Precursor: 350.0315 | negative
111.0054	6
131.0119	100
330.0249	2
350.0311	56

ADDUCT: [M-H]-
NEUTRAL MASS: 351.0386
CANDIDATE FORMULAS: C10H15FN5O2PS2 (-0.3 ppm), C16H9ClF3N3O (+0.4 ppm), C12H11F2NO9 (-4.0 ppm); 118 CHNOPSFCl formulas within 10 ppm
FORMULA: C16H9ClF3N3O
FRAGMENTS: 131.0119 C6H2F3-; 111.0054 C6HF2-
GROUPS: amide, benzene ring, pyrazole, aryl fluoride, aryl chloride
SMILES: O=C(Nc1ccnn1-c1cccc(Cl)c1)c1c(F)cc(F)cc1F
INSTRUMENT: Bruker timsTOF Pro 2
COLLISION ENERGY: 20 eV
CCS: 172.8
